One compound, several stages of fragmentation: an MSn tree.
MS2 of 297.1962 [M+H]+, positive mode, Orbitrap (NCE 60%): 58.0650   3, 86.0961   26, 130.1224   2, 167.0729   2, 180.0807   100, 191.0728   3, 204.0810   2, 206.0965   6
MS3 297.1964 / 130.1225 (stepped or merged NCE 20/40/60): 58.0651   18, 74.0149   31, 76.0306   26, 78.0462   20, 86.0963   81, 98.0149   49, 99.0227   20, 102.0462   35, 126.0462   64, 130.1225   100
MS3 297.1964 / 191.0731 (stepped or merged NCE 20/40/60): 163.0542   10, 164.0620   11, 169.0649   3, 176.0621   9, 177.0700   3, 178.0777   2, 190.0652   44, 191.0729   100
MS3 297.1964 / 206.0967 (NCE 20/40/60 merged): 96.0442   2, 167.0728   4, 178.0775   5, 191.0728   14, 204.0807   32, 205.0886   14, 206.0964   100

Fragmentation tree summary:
C19H25N2O+, minus C12H9N gives C7H16NO+
C19H25N2O+, minus C5H16NO gives C14H9N+
C19H25N2O+, minus C4H13NO gives C15H12N+
{"formula": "C19H24N2O", "smiles": "n1(CC(O)CN(CC)CC)c2ccccc2c2ccccc21"}
